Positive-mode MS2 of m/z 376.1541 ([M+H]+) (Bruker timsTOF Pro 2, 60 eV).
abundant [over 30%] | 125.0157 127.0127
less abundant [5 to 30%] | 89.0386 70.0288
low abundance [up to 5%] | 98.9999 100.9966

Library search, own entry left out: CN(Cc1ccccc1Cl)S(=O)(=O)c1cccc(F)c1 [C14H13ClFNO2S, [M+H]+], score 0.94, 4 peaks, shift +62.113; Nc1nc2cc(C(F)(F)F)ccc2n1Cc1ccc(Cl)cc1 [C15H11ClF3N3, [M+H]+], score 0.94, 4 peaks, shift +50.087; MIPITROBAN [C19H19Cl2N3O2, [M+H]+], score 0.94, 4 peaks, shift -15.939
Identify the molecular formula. C18H22ClN5O2
Proposed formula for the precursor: C18H23ClN5O2+
Assigned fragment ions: 125.0157 C7H6Cl+; 89.0386 C7H5+; 70.0288 C3H4NO+
Name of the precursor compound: 4-(1-tert-butyl-1H-1,2,3-triazole-4-carbonyl)-1-[(4-chlorophenyl)methyl]piperazin-2-one
Annotation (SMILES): C1CN(Cc2ccc(Cl)cc2)C(=O)CN1C(=O)c1cn(C(C)(C)C)nn1
